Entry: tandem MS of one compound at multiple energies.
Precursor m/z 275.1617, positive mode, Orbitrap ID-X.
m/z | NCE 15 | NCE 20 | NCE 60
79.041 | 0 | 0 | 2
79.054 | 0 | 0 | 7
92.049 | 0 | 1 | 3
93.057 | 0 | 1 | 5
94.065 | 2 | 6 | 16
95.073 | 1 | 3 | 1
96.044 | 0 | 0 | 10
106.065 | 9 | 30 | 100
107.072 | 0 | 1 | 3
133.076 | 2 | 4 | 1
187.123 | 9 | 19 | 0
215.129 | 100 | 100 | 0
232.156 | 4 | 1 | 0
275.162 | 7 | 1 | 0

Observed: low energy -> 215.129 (C12H15N4+) base peak; high energy -> 106.065 (C7H8N+) base peak.
1. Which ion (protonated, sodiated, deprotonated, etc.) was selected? [M+H]+
2. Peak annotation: 215.129 C12H15N4+; 106.065 C7H8N+; 94.065 C6H8N+
3. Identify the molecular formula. C13H18N6O
4. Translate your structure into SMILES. C(Cc1cccnc1)n1cc(C(C)(C)NC(N)=O)nn1
